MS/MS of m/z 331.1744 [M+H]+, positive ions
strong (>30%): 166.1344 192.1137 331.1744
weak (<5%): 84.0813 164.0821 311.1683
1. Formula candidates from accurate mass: C15H21F3N4O (+1.1 ppm), C13H18N10O (+1.9 ppm), C12H22F4N4O2 (-2.3 ppm), C15H29F3S2 (+2.6 ppm); 44 CHNOPSFCl formulas within 10 ppm
2. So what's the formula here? C15H21F3N4O
3. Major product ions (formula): 311.1683 C15H21F2N4O+; 192.1137 C10H14N3O+; 166.1344 C9H16N3+
4. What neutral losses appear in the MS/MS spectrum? FH (hydrogen fluoride) to 311.1683
5. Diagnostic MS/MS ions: 84.0813 = tetrahydropyridinium (piperidine type)
6. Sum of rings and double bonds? 6
7. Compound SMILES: Cn1nccc1C1CCN(C(=O)NCC2(C(F)(F)F)CC2)CC1
8. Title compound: 4-(1-methyl-1H-pyrazol-5-yl)-N-{[1-(trifluoromethyl)cyclopropyl]methyl}piperidine-1-carboxamide
9. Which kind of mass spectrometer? Bruker timsTOF Pro 2
10. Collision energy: 20 eV
11. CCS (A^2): 179.1
